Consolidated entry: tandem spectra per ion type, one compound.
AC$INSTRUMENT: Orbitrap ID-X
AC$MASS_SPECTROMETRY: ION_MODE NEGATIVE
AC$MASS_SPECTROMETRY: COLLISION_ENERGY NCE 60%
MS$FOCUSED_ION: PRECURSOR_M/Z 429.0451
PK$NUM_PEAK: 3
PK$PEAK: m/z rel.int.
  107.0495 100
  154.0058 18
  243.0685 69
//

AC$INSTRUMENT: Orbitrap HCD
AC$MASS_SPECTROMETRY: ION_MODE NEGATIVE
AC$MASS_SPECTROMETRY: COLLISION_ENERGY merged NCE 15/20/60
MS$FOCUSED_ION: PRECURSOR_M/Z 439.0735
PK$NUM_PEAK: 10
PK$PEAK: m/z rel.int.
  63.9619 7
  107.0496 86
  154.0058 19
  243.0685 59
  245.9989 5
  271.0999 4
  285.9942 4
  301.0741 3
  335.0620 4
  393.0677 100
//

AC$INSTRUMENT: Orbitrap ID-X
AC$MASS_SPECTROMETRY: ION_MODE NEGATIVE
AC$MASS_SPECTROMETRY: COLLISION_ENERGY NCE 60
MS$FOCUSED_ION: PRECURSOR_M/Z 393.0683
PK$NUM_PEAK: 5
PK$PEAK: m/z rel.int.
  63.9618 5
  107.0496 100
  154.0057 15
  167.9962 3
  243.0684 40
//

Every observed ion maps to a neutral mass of 394.0757 from 429.0451 as [M+Cl]-, 394.0753 from 439.0735 as [M+HCOO]-, 394.0756 from 393.0683 as [M-H]-.
Formula	C18H19ClN2O4S
Fragments	from the [M-H]- precursor, 243.0684 C14H12ClN2-; 107.0496 C7H7O-; 63.9618 O2S-
Smiles	Cc1cccc(OCC(=O)Nc2ccc(Cl)c(N3CCCS3(=O)=O)c2)c1
